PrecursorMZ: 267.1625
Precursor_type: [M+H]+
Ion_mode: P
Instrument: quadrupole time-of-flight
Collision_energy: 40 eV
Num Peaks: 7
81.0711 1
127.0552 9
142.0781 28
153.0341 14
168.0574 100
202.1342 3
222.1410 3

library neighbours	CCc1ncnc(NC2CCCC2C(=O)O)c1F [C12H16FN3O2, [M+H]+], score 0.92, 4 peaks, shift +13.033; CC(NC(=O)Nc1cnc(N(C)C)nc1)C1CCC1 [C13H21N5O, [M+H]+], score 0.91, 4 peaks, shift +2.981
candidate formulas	C12H26O4S (+0.2 ppm), C13H19FN4O (+3.5 ppm), C13H27FS2 (+5.3 ppm), C10H23FN4OS (-9.2 ppm); 12 CHNOPSFCl formulas within 10 ppm
formula	C13H19FN4O
fragments	142.0781 C6H9FN3+
smiles	n1cnc(CC)c(F)c1NC1CCCCC1C(N)=O
